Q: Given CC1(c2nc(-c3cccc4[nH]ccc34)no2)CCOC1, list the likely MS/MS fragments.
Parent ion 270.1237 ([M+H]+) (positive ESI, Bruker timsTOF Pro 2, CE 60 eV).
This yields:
# above 30% of base peak
89.039 116.050 129.045
# 5-30%
102.034 104.049 114.032 143.063 155.060 156.057 179.060 182.085 193.076
# below 5%
131.060 154.064 156.082 167.069 167.074 168.083 184.049 224.081
